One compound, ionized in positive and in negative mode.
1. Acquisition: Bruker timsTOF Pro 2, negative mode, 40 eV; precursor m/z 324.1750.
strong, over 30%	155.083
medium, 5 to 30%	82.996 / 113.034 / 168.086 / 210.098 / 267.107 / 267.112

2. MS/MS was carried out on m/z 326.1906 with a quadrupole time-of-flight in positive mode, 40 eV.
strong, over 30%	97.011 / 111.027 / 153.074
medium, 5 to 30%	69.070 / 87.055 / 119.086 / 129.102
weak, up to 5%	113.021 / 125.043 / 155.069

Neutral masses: 325.1823 from 324.1750 as [M-H]-; 325.1833 from 326.1906 as [M+H]+.
Formula	C16H27N3O2S
Fragments	from the [M+H]+ precursor, 153.074 C9H13S+, 129.102 C6H13N2O+, 97.011 C5H5S+, 87.055 C3H7N2O+, 69.070 C5H9+
Smiles	O=C(CN(CC(N)=O)C(C)C)NC(c1cccs1)C(C)(C)C
Name	2-[(carbamoylmethyl)(propan-2-yl)amino]-N-[2,2-dimethyl-1-(thiophen-2-yl)propyl]acetamide
